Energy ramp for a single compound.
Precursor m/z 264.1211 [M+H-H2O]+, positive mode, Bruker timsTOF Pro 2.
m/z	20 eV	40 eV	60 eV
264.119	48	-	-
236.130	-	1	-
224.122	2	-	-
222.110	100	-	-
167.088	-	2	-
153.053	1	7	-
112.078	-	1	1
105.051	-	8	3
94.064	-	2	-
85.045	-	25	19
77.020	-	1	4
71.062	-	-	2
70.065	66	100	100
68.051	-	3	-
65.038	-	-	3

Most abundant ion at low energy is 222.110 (C10H15F3NO+); at high energy it is 70.065 (C4H8N+).
Fragments: 222.110 C10H15F3NO+, 85.045 C5H6F+, 70.065 C4H8N+
Formula: C12H18F3NO3
Smiles: CC(C)(CC(=O)N1CCCC1CC(=O)O)C(F)(F)F
